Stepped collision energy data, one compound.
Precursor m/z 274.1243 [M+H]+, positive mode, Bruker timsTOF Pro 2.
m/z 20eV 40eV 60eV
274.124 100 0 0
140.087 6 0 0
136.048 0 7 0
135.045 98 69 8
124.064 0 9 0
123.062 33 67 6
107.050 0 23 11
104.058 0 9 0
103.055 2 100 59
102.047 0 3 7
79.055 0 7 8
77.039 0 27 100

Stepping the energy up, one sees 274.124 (C16H17FNO2+) lose its lead to 77.039 (C6H5+).
1. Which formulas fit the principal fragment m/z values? 135.045 C8H7O2+; 123.062 C8H8F+; 77.039 C6H5+
2. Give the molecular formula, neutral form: C16H16FNO2
3. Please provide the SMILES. Cc1ccc(O)c(C(=O)NCCc2ccc(F)cc2)c1
